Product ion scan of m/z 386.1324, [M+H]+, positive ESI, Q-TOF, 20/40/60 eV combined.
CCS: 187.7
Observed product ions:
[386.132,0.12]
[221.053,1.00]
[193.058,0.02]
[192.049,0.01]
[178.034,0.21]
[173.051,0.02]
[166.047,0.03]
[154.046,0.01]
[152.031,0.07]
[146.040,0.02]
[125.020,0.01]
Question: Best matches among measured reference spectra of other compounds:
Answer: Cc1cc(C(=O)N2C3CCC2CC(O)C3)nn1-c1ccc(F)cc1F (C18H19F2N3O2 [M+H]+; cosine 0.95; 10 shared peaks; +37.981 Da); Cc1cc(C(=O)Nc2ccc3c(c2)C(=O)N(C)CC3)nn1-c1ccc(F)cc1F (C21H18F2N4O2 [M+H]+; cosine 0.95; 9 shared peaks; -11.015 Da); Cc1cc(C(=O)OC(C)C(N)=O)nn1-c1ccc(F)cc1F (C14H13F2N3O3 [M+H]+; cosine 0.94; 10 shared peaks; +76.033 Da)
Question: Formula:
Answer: C20H17F2N3O3
Question: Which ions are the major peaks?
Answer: 221.053 C11H7F2N2O+, 178.034 C9H4F2N2+
Question: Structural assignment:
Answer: COc1ccc2c(c1)N(C(=O)c1cc(C)n(-c3ccc(F)cc3F)n1)CCO2
Question: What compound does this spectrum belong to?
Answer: 4-[1-(2,4-difluorophenyl)-5-methyl-1H-pyrazole-3-carbonyl]-6-methoxy-3,4-dihydro-2H-1,4-benzoxazine
